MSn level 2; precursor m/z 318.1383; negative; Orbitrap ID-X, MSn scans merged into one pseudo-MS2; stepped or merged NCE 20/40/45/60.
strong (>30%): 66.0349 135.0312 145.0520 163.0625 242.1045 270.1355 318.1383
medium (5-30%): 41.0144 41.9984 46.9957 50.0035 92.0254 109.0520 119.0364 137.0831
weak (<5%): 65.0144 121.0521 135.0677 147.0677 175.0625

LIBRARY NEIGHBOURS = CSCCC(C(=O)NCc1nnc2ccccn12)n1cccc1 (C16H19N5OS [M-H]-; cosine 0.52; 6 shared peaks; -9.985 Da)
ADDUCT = [M-H]-
NEUTRAL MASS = 319.1467
FORMULA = C15H21N5OS
SMILES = CSCCC(C(=O)Nc1n[nH]c(C2CCC2)n1)n1cccc1
